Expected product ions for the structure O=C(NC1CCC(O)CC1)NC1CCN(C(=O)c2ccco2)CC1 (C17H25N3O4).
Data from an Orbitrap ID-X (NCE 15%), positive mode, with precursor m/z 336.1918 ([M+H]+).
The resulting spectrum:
    116.1069 ... 10
    178.0863 ... 11
    195.1127 ... 100
    221.0922 ... 7
    336.1913 ... 3
